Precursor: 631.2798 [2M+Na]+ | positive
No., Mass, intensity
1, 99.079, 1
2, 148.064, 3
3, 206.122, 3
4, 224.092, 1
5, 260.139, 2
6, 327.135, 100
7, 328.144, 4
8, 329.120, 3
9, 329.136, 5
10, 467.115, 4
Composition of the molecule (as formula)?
C13H24N2O4S
Suggested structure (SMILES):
CC(C)CS(=O)(=O)CC(=O)N1CC(C(N)=O)CCC1C
Instrument:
Bruker timsTOF Pro 2
CE:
40 eV
Collision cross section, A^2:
241.7
